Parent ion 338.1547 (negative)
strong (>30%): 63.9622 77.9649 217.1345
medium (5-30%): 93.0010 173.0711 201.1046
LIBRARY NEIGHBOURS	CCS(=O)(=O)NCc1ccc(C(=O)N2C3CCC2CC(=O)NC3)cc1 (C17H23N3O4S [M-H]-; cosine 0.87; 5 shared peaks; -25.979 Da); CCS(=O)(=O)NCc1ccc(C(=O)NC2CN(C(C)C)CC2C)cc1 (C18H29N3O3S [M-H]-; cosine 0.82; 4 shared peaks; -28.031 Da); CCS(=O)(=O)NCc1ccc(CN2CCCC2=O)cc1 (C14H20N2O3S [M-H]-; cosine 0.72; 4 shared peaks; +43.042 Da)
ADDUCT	[M-H]-
NEUTRAL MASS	339.1617
FORMULA	C16H25N3O3S
FRAGMENTS	217.1345 C13H17N2O-; 77.9649 NO2S-; 63.9622 O2S-
SMILES	c1cc(CNS(=O)(=O)CC)ccc1C(=O)N1CCNC(C)(C)C1
INSTRUMENT	Bruker timsTOF Pro 2
COLLISION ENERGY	60 eV
CCS	191.3
